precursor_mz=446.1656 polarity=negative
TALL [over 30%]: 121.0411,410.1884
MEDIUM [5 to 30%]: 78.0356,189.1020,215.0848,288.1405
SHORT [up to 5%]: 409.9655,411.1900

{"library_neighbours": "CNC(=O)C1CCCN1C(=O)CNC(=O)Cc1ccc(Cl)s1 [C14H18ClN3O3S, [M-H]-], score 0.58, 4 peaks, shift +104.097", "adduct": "[M+Cl]-", "candidate_formulas": "C23H26FN3O3 (+0.9 ppm), C20H31Cl2N5 (+1.3 ppm), C21H26ClN7 (+5.8 ppm); 91 CHNOPSFCl formulas within 10 ppm", "formula": "C23H26FN3O3", "smiles": "O=C(NC1(c2ccc(F)cc2)CCOCC1)C1CCN(C(=O)c2cccnc2)CC1", "name": "N-[4-(4-fluorophenyl)oxan-4-yl]-1-(pyridine-3-carbonyl)piperidine-4-carboxamide", "instrument": "Bruker timsTOF Pro 2", "collision_energy": "40 eV", "ccs": "290.0"}
